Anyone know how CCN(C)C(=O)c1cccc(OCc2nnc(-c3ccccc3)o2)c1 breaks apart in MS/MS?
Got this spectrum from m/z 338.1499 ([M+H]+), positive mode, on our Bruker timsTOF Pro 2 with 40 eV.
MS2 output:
{"mz": [77.038, 92.050, 103.055, 104.050, 105.034, 119.013, 120.045, 121.028, 148.039, 159.056, 160.063, 161.024, 165.070, 223.086, 251.082, 279.077], "intensity": [20, 4, 26, 3, 100, 3, 6, 4, 6, 8, 12, 5, 7, 4, 7, 33]}
Collision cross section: 181.0
